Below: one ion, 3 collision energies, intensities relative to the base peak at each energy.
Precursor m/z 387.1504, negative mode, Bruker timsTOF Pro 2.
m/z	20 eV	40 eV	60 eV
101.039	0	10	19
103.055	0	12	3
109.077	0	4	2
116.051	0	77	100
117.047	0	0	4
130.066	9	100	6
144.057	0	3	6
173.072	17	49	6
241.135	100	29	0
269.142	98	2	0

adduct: [M-H]-
formula: C19H24N4O3S
name: N-cyclopentyl-N-(1,1-dioxo-1lambda6-thiolan-3-yl)-2-(4-phenyl-1H-1,2,3-triazol-1-yl)acetamide
smiles: O=C(Cn1cc(-c2ccccc2)nn1)N(C1CCCC1)C1CCS(=O)(=O)C1
